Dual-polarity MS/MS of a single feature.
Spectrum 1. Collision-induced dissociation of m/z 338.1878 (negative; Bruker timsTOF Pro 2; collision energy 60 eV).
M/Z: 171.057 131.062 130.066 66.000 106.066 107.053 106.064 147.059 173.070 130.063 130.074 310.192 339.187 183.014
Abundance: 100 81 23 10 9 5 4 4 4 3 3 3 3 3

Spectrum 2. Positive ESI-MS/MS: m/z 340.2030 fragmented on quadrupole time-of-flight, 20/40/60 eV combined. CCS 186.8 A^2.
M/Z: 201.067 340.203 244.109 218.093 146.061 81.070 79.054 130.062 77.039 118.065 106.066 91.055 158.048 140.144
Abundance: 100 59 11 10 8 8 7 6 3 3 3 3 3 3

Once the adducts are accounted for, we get 339.1951 from 338.1878 as [M-H]-; 339.1957 from 340.2030 as [M+H]+.
{"formula": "C20H25N3O2", "fragments": "from the [M+H]+ precursor, 244.109 C13H14N3O2+, 218.093 C11H12N3O2+, 201.067 C11H9N2O2+, 81.070 C6H9+, 79.054 C6H7+", "name": "5-(2-methyl-octahydro-1H-indole-1-carbonyl)-2-(4-methylphenyl)-2,3-dihydro-1H-pyrazol-3-one", "smiles": "Cc1ccc(-n2[nH]c(C(=O)N3C(C)CC4CCCCC43)cc2=O)cc1"}
